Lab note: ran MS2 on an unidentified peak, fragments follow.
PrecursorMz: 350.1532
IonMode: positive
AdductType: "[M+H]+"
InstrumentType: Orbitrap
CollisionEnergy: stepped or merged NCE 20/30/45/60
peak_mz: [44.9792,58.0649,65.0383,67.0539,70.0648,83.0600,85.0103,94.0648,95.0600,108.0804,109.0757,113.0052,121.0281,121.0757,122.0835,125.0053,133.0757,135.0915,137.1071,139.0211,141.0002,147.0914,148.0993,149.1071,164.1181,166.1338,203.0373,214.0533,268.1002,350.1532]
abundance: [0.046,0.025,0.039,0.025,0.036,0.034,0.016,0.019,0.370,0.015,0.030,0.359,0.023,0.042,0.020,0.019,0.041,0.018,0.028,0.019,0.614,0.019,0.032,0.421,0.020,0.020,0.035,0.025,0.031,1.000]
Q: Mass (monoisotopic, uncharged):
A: 349.1460
Q: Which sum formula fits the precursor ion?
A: C17H24N3O3S+
Q: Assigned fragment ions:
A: 149.1071 C9H13N2+, 141.0002 C6H5O2S+, 121.0757 C7H9N2+, 113.0052 C5H5OS+, 95.0600 C5H7N2+
Q: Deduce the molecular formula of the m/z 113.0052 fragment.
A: C5H5OS+
Q: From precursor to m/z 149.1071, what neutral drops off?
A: C8H11NO3S
Q: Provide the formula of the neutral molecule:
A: C17H23N3O3S
Q: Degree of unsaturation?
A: 8
Q: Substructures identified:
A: sulfonamide, benzene ring, piperidine, pyrazole
Q: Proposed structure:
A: CCOc1ccccc1S(=O)(=O)N1CCCC(c2cnn(C)c2)C1
